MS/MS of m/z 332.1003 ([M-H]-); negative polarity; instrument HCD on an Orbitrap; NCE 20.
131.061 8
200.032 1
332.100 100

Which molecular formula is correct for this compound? C17H14F3N3O
Best-matching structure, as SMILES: O=C(Cc1c[nH]c2ncccc12)NCc1ccc(C(F)(F)F)cc1
Annotated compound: 2-{1H-PYRROLO[2,3-B]PYRIDIN-3-YL}-N-{[4-(TRIFLUOROMETHYL)PHENYL]METHYL}ACETAMIDE
